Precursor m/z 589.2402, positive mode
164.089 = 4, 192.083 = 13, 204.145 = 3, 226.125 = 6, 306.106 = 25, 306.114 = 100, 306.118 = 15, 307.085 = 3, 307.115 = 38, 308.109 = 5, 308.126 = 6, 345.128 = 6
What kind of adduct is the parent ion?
[2M+Na]+
Molecular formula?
C14H21NO3S
Product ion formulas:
306.114 C14H21NNaO3S+
Molecular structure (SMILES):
CC(C)(C(=O)NCCCS(C)(=O)=O)c1ccccc1
Identify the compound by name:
N-(3-methanesulfonylpropyl)-2-methyl-2-phenylpropanamide
Which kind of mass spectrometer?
Bruker timsTOF Pro 2
Energy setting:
60 eV
CCS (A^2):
239.1
